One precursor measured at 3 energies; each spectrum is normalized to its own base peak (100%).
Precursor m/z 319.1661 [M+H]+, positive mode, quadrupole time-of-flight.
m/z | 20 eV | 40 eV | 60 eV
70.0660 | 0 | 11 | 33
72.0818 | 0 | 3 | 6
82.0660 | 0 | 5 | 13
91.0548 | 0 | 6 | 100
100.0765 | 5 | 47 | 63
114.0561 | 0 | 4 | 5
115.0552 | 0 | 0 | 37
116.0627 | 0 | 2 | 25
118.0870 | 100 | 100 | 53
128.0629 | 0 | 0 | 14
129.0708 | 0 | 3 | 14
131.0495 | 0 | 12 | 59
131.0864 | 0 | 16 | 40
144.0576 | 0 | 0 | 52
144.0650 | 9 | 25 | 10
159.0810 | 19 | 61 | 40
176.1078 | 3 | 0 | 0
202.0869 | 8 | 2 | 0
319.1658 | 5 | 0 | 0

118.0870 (C5H12NO2+) is most intense at low collision energy but is overtaken by 91.0548 (C7H7+) at high collision energy.
{"fragments": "159.0810 C11H11O+; 144.0650 C6H10NO3+; 144.0576 C10H8O+; 131.0864 C10H11+; 131.0495 C9H7O+; 129.0708 C10H9+; 128.0629 C10H8+; 118.0870 C5H12NO2+", "formula": "C17H22N2O4", "smiles": "Cc1oc2ccccc2c1CCNC(=O)N1CCOCC1CO"}
